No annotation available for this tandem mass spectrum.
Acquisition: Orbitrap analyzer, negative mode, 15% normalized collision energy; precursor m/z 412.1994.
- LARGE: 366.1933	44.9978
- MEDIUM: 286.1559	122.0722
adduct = [M+HCOO]-
formula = C20H25N5O2
smiles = O=C(NCc1ccc(C(=O)N2CCCCC2)cc1)N1CCn2cncc2C1
